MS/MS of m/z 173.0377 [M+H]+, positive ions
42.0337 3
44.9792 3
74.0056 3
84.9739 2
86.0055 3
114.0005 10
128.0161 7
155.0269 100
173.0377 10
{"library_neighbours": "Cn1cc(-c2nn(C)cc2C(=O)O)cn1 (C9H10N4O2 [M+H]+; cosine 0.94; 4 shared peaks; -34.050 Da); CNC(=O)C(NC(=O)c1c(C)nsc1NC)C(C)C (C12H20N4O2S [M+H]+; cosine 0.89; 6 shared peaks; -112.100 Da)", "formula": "C6H8N2O2S", "fragments": "155.0269 C6H7N2OS+, 128.0161 C5H6NOS+, 114.0005 C4H4NOS+", "groups": "carboxylic acid", "smiles": "CNc1snc(C)c1C(=O)O", "instrument": "Orbitrap ID-X", "collision_energy": "30% (normalized)"}
